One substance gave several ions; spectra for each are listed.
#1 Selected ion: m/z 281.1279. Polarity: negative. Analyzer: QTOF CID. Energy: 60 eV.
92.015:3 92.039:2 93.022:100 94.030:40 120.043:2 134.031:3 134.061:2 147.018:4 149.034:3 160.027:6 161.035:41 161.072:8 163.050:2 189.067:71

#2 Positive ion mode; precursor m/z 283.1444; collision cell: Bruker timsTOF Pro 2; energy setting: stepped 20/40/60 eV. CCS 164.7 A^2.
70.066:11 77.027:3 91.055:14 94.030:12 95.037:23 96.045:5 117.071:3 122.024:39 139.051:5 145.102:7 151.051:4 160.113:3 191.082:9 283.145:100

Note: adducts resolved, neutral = 282.1352 from 281.1279 as [M-H]-; 282.1371 from 283.1444 as [M+H]+.
Formula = C17H18N2O2
Fragments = from the [M-H]- precursor, 189.067 C10H9N2O2-, 161.072 C9H9N2O-, 161.035 C8H5N2O2-, 94.030 C5H4NO-, 93.022 C5H3NO-
Smiles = O=C(c1cc[nH]c(=O)c1)N1CCCC1Cc1ccccc1
